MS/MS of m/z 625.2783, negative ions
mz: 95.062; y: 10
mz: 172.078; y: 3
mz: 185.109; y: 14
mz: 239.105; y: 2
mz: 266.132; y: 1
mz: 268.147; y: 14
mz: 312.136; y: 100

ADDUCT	[2M-H]-
FORMULA	C17H19N3O3
FRAGMENTS	312.136 C17H18N3O3-; 268.147 C16H18N3O-; 185.109 C12H13N2-
RDBE	10
SMILES	Cc1cc(C)n(Cc2ccc(C(=O)NC3(C(=O)O)CC3)cc2)n1
INSTRUMENT	Bruker timsTOF Pro 2
COLLISION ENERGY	stepped 20/40/60 eV
CCS	257.5
